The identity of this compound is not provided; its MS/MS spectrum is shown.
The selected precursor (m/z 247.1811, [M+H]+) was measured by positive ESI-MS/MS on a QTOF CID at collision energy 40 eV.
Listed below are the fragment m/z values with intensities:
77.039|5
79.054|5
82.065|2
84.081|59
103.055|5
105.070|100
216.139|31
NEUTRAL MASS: 246.1732
PRECURSOR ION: C15H23N2O+
FRAGMENTS: 216.139 C14H18NO+; 105.070 C8H9+; 84.081 C5H10N+
NEUTRAL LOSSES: CH5N (methylamine) to 216.139
DIAGNOSTIC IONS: 77.039 = phenyl
FORMULA: C15H22N2O
RDBE: 6
GROUPS: amide, secondary amine, benzene ring, pyrrolidine
SMILES: CNCC1CCCN1C(=O)Cc1cccc(C)c1
